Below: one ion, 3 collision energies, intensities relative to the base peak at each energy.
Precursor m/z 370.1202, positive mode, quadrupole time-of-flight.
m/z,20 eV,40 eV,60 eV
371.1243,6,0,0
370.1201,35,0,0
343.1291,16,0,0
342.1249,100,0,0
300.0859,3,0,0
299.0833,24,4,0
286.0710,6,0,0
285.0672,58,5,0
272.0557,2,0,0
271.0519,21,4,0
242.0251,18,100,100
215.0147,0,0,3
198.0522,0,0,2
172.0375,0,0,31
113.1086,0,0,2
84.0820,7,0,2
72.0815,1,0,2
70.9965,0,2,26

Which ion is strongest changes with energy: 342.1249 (C16H19F3N3S+) at the low end, 242.0251 (C11H7F3NS+) at the high end.
Determine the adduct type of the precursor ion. [M+H]+. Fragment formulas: 342.1249 C16H19F3N3S+; 299.0833 C14H14F3N2S+; 285.0672 C13H12F3N2S+; 271.0519 C12H10F3N2S+; 242.0251 C11H7F3NS+. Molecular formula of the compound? C17H18F3N3OS. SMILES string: CC1C(=O)NCCCN1Cc1csc(-c2ccc(C(F)(F)F)cc2)n1.
